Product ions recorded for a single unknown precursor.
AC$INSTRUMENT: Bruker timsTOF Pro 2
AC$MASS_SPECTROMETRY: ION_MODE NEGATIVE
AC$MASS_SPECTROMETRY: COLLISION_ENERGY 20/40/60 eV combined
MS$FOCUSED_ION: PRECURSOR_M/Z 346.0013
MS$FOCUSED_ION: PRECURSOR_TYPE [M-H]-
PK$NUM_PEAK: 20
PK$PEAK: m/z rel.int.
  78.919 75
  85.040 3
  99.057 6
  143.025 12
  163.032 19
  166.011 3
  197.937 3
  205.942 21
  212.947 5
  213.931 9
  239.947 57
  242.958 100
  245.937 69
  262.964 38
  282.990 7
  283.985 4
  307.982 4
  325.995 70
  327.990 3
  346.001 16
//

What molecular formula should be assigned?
C12H12BrF2N3O2
2D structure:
c1c(Br)c(F)cc(F)c1NCC(=O)N1CCNC(=O)C1
Proper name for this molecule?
4-{2-[(5-bromo-2,4-difluorophenyl)amino]acetyl}piperazin-2-one
